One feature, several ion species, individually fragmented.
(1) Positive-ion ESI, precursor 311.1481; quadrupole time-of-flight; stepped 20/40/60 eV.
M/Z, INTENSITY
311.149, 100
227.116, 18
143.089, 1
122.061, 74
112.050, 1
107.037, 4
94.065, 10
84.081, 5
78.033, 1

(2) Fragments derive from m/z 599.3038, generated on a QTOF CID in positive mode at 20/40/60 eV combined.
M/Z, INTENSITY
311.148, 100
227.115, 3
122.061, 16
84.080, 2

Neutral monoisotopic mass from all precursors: 288.1589 from 311.1481 as [M+Na]+; 288.1573 from 599.3038 as [2M+Na]+.
formula: C15H20N4O2
fragments: from the [M+Na]+ precursor, 227.116 C12H16N2NaO+, 122.061 C7H8NO+, 94.065 C6H8N+, 84.081 C5H10N+
smiles: CCc1[nH]ccc1C(=O)NC(C)(c1noc(C)n1)C1CC1
